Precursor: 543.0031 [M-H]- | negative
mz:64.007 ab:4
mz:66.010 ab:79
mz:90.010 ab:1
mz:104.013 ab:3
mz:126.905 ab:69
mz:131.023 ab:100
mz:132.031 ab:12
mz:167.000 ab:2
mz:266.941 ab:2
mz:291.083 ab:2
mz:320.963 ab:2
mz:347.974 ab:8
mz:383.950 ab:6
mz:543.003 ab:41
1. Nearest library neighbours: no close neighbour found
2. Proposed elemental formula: C18H18ClIN6O4
3. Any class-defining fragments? 126.905 = iodide
4. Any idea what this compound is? 2-Cl-IB-Meca
5. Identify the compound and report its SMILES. CNC(=O)C1OC(n2cnc3c(NCc4cccc(I)c4)nc(Cl)nc32)C(O)C1O
6. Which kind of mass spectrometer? Orbitrap ID-X, MSn scans merged into one pseudo-MS2
7. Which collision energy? NCE 20/40/45/60 merged
